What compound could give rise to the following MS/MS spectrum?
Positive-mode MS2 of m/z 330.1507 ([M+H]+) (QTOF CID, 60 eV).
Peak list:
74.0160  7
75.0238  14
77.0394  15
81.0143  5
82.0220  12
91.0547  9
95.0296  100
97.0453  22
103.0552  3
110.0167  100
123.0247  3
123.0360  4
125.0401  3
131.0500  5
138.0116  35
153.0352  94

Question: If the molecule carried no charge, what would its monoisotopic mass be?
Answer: 329.1427
Question: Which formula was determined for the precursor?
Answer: C19H21FNO3+
Question: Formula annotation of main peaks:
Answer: 153.0352 C8H6FO2+, 138.0116 C7H3FO2+, 110.0167 C6H3FO+, 97.0453 C6H6F+, 95.0296 C6H4F+, 91.0547 C7H7+, 82.0220 C5H3F+, 81.0143 C5H2F+
Question: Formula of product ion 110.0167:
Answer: C6H3FO+
Question: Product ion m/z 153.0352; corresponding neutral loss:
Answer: C11H15NO
Question: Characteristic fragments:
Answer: 91.0547 = benzyl/tropylium
Question: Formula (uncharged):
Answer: C19H20FNO3
Question: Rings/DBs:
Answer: 10
Question: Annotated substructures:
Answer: amide, methoxy, benzene ring, pyrrolidine, aryl fluoride
Question: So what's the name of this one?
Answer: 1-(5-fluoro-2-methoxybenzoyl)-3-(2-methoxyphenyl)pyrrolidine
Question: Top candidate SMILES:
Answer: C1C(c2ccccc2OC)CCN1C(=O)c1cc(F)ccc1OC
